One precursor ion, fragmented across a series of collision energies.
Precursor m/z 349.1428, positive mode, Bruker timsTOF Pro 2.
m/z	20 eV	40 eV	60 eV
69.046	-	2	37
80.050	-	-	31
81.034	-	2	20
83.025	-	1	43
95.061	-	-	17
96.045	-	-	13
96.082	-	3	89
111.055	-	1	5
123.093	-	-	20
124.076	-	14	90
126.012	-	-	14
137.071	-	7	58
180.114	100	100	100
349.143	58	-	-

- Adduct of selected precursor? [M+H]+
- Elemental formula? C17H21ClN4O2
- Proposed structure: Cc1noc(C2CCCN(CCC(=O)Nc3ccc(Cl)cc3)C2)n1
